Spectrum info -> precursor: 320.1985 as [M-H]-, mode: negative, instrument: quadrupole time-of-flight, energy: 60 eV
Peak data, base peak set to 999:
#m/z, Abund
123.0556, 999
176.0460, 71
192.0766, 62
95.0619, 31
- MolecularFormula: C17H27N3O3
- What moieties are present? amide
- Compound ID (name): N-(3-ethoxy-2,2-diethylcyclobutyl)-5,6-dimethyl-3-oxo-2,3-dihydropyridazine-4-carboxamide
- Resolved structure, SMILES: CCOC1CC(NC(=O)c2c(C)c(C)n[nH]c2=O)C1(CC)CC
